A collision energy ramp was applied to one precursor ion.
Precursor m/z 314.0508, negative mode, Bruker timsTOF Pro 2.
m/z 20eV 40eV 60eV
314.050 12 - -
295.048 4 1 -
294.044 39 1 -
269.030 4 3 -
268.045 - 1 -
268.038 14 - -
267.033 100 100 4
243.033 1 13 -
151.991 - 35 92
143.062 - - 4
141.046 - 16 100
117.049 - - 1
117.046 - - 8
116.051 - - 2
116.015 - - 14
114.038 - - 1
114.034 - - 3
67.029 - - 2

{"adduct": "[M-H]-", "formula": "C16H11ClFN3O", "smiles": "O=C(Nc1ccc(Cl)cc1F)c1ccc(-n2cccn2)cc1", "name": "N-(4-chloro-2-fluorophenyl)-4-(1H-pyrazol-1-yl)benzamide"}
